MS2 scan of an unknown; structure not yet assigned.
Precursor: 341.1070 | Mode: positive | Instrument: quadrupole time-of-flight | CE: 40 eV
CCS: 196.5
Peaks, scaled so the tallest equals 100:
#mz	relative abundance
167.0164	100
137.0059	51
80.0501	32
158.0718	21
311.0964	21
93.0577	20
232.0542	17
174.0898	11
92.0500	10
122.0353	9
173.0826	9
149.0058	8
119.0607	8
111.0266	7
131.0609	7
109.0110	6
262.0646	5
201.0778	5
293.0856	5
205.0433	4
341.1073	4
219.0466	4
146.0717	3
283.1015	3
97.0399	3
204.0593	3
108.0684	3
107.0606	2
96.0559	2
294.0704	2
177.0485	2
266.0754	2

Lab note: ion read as [M+H]+, so M = 341.1070 - 1.0073 = 340.0997 Da.
The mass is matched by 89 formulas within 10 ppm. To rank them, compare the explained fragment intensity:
C17H16N4O2S +1.0 ppm, 89%
C14H17FN4O3S -2.4 ppm, 81%
C15H21N2O3PS -3.9 ppm, 69%
C14H14F2N4O4 +4.2 ppm, 68%
C16H21ClN2O2S -4.4 ppm, 60%
The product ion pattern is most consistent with C17H16N4O2S (mass error +1.0 ppm, RDBE 12).
Annotated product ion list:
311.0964 C16H15N4OS+, loss of formaldehyde (CH2O)
167.0164 C8H7O2S+, loss of C9H10N4
158.0718 C9H8N3+, loss of C8H9NO2S
137.0059 C7H5OS+, loss of C10H12N4O
80.0501 C5H6N+, loss of C12H11N3O2S
Structural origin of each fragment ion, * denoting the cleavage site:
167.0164 *C(=O)c1cc2c(s1)CCOC2
158.0718 *c1cnn(Cc2ccncc2)c1
137.0059 *c1cc2c(s1)CCOC2
80.0501 *c1ccncc1
Hit: N-{1-[(pyridin-4-yl)methyl]-1H-pyrazol-4-yl}-4H,6H,7H-thieno[3,2-c]pyran-2-carboxamide, C17H16N4O2S, O=C(Nc1cnn(Cc2ccncc2)c1)c1cc2c(s1)CCOC2
